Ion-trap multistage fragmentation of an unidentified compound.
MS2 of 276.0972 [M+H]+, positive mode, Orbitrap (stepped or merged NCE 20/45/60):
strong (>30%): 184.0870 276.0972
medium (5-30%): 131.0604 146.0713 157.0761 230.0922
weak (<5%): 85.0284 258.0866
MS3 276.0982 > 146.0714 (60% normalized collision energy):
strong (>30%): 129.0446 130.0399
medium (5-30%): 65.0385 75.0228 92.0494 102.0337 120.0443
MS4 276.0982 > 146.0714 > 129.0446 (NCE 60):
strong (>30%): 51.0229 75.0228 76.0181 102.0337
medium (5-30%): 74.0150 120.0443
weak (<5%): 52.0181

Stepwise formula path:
C13H14N3O4+ -(C5H6O4)-> C8H8N3+ -(H3N)-> C8H5N2+
Question: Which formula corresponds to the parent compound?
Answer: C13H13N3O4
Question: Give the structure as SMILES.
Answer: OC(=O)C(CCC(=O)O)Nc1ncnc2ccccc12
